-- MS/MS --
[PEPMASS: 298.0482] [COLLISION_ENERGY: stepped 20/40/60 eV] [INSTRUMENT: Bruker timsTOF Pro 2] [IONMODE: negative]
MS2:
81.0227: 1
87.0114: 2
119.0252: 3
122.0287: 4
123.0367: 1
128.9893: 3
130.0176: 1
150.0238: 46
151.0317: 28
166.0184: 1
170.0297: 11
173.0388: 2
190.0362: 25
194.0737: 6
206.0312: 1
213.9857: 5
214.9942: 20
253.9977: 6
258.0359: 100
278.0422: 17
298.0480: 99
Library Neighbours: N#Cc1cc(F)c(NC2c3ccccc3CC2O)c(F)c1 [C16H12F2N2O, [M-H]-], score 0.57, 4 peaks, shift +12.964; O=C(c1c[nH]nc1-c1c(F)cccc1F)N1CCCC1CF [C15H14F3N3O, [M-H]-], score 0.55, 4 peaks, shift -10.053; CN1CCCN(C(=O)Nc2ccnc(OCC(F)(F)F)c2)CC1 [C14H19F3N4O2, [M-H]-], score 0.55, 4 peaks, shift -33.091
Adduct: [M-H]-
Formula: C9H12F3N3O3S
Precursor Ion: C9H11F3N3O3S-
Neutral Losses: FH (hydrogen fluoride) to 278.0422
Smiles: CN(C)S(=O)(=O)c1c[nH]c(C(=O)NCC(F)(F)F)c1
